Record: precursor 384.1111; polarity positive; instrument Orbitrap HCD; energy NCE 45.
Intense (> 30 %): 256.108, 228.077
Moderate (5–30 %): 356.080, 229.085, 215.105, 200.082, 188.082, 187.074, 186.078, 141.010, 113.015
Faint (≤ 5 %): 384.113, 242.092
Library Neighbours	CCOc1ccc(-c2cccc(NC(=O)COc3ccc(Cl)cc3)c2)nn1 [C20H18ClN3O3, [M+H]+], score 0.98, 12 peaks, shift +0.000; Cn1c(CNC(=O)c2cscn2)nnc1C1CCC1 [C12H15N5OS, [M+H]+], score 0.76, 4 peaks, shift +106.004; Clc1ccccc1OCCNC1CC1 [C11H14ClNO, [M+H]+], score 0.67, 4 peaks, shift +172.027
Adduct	[M+H]+
Candidate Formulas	C12H20Cl2FN7O2 (-0.3 ppm), C20H18ClN3O3 (+0.4 ppm), C12H22ClN5O5S (+2.1 ppm), C18H22FNO3S2 (+3.4 ppm); 68 CHNOPSFCl formulas within 5 ppm
Formula	C20H18ClN3O3
Fragments	256.108 C14H14N3O2+; 242.092 C13H12N3O2+; 215.105 C12H13N3O+; 141.010 C7H6ClO+; 113.015 C6H6Cl+
Smiles	COc1ccc(-c2ccc(C=NNC(=O)CNc3ccccc3)o2)cc1Cl
